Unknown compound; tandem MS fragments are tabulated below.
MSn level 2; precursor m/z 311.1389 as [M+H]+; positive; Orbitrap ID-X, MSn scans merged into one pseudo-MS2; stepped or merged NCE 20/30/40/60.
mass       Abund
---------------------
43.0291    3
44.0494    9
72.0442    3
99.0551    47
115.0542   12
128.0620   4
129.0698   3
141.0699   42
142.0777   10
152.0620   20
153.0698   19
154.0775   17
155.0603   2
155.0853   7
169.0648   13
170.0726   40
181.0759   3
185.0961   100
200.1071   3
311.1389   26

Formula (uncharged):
C18H18N2O3
SMILES:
COc1ccc2cc(C(C)C(=O)Nc3cc(C)on3)ccc2c1
Best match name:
2-(6-methoxy-2-naphthyl)-N-(5-methyl-3-isoxazolyl)propanamide
